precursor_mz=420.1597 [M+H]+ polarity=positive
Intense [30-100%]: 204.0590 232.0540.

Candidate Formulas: C21H21N7OS (-1.0 ppm), C16H32F2NO3PS2 (-1.2 ppm), C19H31FNO2PS2 (+1.5 ppm); 76 CHNOPSFCl formulas within 5 ppm
Formula: C21H21N7OS
Smiles: O=C(NCc1cccc(Cn2cncn2)c1)C1CCCN1c1ncnc2sccc12
Instrument: Orbitrap ID-X
Collision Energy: NCE 30%
